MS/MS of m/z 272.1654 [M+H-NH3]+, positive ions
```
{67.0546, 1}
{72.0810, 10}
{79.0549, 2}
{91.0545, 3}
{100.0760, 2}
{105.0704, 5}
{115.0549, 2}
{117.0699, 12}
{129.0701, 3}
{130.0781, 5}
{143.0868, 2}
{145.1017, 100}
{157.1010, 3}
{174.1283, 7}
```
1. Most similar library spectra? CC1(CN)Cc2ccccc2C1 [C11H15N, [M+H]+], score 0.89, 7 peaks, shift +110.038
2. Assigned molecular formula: C17H24N2O2
3. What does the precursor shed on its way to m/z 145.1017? C6H9NO2
4. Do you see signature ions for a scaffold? 91.0545 = benzyl/tropylium
5. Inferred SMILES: CC(C)(CNC(=O)Cc1ccc2c(c1)CCCC2)C(N)=O
6. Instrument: Bruker timsTOF Pro 2
7. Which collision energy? 40 eV
8. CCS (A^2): 169.1
